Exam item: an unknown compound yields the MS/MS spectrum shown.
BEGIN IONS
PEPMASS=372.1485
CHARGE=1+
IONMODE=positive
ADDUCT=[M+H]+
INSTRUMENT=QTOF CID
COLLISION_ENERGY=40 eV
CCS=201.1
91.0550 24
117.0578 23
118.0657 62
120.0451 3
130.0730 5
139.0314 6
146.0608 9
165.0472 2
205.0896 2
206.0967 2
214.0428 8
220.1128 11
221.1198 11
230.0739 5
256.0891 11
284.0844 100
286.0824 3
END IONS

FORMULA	C20H22ClN3O2
SMILES	NC(=O)CCNC(=O)c1cccc(NC2CC(c3ccccc3Cl)C2)c1
